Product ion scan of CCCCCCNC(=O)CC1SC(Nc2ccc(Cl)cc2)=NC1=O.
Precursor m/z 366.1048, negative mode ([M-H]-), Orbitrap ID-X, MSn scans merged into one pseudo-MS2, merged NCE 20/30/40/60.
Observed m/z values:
**s (> 30 %)** 151.006
**m (5–30 %)** 115.030 65.014 366.103 184.993
